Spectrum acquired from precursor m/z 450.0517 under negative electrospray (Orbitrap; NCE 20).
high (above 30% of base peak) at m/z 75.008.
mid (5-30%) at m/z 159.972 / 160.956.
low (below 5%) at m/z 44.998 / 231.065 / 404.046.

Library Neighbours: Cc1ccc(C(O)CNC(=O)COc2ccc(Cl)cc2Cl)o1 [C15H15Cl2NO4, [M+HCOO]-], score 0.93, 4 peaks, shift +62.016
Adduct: [M+HCOO]-
Formula: C20H17Cl2NO4
Groups: amide; alcohol; benzene ring; furan; aryl chloride
Smiles: O=C(COc1ccc(Cl)cc1Cl)NCC(O)c1ccc(-c2ccco2)cc1
